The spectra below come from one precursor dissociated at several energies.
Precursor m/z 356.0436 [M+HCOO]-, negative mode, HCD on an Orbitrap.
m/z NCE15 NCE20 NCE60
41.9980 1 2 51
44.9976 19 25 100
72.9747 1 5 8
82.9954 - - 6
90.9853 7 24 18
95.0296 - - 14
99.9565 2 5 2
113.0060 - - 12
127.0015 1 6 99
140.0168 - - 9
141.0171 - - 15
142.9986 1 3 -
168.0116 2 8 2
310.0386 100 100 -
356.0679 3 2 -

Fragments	310.0386 C14H13FNO2S2-, 141.0171 C7H6FS-, 127.0015 C6H4FS-, 113.0060 C5H5OS-, 95.0296 C6H4F-, 41.9980 CNO-
Formula	C14H14FNO2S2
Smiles	O=C(CSc1ccc(F)cc1)NCC(O)c1ccsc1
